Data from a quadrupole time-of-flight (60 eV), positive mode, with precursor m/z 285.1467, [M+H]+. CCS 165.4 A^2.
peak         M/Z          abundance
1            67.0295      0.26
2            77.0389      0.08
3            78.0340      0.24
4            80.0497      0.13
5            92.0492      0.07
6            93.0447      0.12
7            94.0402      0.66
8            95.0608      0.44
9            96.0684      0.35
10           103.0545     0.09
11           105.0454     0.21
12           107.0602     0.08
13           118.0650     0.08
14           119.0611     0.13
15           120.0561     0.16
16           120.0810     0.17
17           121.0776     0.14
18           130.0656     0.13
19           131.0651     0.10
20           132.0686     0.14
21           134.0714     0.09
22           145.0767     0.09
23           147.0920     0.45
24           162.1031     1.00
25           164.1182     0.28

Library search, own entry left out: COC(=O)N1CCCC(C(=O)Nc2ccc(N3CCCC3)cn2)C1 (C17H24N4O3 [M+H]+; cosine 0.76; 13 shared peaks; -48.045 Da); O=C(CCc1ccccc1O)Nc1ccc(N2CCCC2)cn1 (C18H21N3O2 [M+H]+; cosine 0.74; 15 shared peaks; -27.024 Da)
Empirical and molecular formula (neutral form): C14H16N6O
Rings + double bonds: 10
What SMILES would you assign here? Nc1nccnc1C(=O)Nc1ccc(N2CCCC2)cn1
